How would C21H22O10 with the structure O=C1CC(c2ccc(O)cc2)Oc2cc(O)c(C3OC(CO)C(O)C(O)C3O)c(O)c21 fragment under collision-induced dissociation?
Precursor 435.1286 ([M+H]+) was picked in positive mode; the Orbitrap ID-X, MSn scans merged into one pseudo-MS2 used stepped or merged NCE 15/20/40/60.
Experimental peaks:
165.018	999
195.029	961
219.029	843
339.086	839
315.087	792
285.076	708
399.108	508
191.034	387
